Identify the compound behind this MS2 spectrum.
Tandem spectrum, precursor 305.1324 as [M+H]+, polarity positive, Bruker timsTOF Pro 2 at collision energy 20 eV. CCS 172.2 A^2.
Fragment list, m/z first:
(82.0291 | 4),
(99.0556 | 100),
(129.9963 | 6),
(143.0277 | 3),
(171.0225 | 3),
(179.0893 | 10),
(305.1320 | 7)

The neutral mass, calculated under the [M+H]+ assumption, is 305.1324 - 1.0073 = 304.1251 Da.
Mass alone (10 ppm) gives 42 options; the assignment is C16H20N2O2S, error +1.9 ppm, RDBE 8.
So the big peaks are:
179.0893 C11H15S+, loss of C5H6N2O2
171.0225 C6H7N2O2S+, loss of C10H14
99.0556 C4H7N2O+, loss of C12H14OS
82.0291 C4H4NO+, loss of C12H17NOS
Record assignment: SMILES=Cc1cc(NC(=O)CSc2c(C)c(C)cc(C)c2C)on1; formula=C16H20N2O2S
